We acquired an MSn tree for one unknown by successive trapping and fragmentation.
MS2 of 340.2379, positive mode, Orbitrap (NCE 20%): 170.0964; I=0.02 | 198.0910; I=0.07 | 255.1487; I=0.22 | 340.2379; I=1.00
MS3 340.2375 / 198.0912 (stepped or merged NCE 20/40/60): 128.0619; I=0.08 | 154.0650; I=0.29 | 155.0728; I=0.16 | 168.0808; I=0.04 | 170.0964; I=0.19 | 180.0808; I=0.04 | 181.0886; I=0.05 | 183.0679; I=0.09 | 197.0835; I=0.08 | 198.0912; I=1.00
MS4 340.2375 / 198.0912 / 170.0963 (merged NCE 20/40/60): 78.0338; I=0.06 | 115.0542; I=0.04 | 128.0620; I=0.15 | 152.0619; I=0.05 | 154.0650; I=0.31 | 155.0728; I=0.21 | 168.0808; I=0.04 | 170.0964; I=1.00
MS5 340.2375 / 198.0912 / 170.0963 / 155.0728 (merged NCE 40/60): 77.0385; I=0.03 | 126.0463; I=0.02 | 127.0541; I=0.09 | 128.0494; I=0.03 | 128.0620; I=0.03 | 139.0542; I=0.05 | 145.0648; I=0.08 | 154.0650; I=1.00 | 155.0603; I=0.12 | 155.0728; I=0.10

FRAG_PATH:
C21H30N3O+, minus C8H18N2 gives C13H12NO+, minus CO gives C12H12N+, minus CH3 gives C11H9N+
What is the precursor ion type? [M+H]+. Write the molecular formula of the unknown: C21H29N3O. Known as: 2-[1-(4-METHYLPHENYL)-1H-PYRROL-2-YL]-N-[3-(PIPERIDIN-1-YL)PROPYL]ACETAMIDE. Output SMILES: Cc1ccc(-n2cccc2CC(=O)NCCCN2CCCCC2)cc1.
